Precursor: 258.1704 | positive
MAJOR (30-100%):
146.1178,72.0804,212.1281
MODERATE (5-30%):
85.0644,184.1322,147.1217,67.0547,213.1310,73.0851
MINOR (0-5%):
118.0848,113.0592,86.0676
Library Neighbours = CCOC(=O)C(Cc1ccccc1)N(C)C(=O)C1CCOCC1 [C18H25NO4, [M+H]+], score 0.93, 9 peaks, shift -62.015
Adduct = [M+H]+
Neutral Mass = 257.1627
Formula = C13H23NO4
Precursor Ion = C13H24NO4+
Rdbe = 3
Groups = ester; amide
Smiles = CCOC(=O)C(C)(C)N(C)C(=O)C1CCOCC1
Instrument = Bruker timsTOF Pro 2
Collision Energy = stepped 20/40/60 eV
Ccs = 155.7
